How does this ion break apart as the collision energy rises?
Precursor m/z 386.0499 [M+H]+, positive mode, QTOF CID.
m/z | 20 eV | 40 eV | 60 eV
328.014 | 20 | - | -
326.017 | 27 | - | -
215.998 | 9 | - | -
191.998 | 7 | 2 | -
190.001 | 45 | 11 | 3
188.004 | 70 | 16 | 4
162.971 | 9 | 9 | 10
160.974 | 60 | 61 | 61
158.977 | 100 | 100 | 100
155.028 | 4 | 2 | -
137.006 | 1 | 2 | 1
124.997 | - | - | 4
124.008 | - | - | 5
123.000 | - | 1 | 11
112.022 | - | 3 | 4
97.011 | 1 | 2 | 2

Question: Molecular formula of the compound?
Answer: C16H17Cl2N3O2S
Question: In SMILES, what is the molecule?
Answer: O=C(N)NC(CC(=O)N(C)Cc1ccc(Cl)c(Cl)c1)c1cccs1
